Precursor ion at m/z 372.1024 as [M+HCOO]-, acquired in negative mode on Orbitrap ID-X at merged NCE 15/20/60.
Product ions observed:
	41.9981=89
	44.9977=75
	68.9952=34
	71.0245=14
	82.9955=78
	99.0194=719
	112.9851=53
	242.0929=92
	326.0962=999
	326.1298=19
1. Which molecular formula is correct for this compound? C17H17N3O2S
2. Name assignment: N-[2-(1H-indol-3-yl)ethyl]-2-[(thiophen-2-yl)formamido]acetamide
3. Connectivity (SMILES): O=C(CNC(=O)c1cccs1)NCCc1c[nH]c2ccccc12
